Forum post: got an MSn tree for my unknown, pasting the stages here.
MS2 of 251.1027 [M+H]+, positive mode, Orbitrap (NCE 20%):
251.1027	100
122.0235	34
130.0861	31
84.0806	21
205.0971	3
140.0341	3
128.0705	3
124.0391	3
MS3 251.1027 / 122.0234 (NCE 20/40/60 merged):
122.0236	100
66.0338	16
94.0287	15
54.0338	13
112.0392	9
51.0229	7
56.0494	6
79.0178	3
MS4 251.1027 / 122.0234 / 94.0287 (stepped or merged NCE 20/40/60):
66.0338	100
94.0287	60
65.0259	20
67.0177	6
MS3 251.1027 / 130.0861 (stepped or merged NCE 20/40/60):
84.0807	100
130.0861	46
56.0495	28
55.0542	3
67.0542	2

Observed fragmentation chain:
C12H15N2O4+, minus C6H11NO2 gives C6H4NO2+, minus CO gives C5H4NO+
C12H15N2O4+, minus C6H3NO2 gives C6H12NO2+
Formula	C12H14N2O4
Smiles	O=C(O)C1CCCCN1C(=O)c1ccc(=O)[nH]c1
